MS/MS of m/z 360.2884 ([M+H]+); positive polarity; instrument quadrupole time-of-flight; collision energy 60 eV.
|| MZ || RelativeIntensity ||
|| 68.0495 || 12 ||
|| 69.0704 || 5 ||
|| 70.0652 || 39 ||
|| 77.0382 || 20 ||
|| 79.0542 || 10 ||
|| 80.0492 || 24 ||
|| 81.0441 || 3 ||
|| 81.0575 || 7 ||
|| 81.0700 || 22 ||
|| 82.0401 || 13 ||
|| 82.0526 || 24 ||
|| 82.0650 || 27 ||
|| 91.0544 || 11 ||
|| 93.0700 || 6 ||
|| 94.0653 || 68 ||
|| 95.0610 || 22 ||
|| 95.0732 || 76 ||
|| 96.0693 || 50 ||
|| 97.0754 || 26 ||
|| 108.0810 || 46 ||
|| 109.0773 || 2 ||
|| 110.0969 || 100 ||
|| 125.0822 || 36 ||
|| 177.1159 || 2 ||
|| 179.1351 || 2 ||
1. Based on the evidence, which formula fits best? C19H33N7
2. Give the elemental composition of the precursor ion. C19H34N7+
3. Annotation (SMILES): CN(Cc1cn(C(C)(C)C)nn1)CC1CCCN(C)C1c1cncn1C
